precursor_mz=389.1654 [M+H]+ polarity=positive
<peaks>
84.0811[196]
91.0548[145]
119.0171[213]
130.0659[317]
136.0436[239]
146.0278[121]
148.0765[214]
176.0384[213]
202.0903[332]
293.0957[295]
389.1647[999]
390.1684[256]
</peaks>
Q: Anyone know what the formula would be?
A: C19H24N4O3S
Q: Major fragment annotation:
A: 202.0903 C9H16NO2S+, 176.0384 C6H10NO3S+, 146.0278 C5H8NO2S+, 136.0436 C4H10NO2S+, 119.0171 C4H7O2S+, 91.0548 C7H7+, 84.0811 C5H10N+
Q: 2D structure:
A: O=C(Cn1cc(-c2ccccc2)nn1)N(C1CCCC1)C1CCS(=O)(=O)C1
Q: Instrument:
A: Bruker timsTOF Pro 2
Q: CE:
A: 20/40/60 eV combined
Q: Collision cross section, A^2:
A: 201.0
